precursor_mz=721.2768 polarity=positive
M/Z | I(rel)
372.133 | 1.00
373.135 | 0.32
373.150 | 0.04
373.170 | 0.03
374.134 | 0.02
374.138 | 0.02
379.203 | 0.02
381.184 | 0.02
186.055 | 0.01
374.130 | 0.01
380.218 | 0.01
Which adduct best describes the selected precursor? [2M+Na]+
Which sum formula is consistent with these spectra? C20H19N3O3
Which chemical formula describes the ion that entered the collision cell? C40H38N6NaO6+
Give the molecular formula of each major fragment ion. 372.133 C20H19N3NaO3+
Please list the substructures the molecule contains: amide, benzene ring, pyridine
Structure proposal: CCNC(=O)c1cccc(NC(=O)Cn2c(=O)ccc3ccccc32)c1
What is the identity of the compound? N-ethyl-3-[2-(2-oxo-1,2-dihydroquinolin-1-yl)acetamido]benzamide
Which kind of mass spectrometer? Bruker timsTOF Pro 2
CE: 20 eV
Collision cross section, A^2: 265.2
